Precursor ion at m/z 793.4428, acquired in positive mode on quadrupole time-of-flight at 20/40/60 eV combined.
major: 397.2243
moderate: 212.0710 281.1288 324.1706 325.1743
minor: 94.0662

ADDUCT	[2M+H]+
FORMULA	C22H28N4O3
RDBE	11
SMILES	COc1ccc(C(=O)NC2CCN(CC(=O)N(C)C)CC2)cc1-c1ccccn1
